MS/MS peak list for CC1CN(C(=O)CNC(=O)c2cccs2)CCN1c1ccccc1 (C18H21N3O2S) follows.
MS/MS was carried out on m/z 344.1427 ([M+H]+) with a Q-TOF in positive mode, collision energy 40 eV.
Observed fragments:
strong (>30%): 110.9902 [C5H3OS+] 120.0812 [C8H10N+] 177.1390 [C11H17N2+]
medium (5-30%): 84.0808 [C5H10N+] 118.0651 [C8H8N+] 134.0965 [C9H12N+] 140.0168 [C6H6NOS+]
weak (<5%): 168.0116 [C7H6NO2S+] 175.1229 [C11H15N2+]
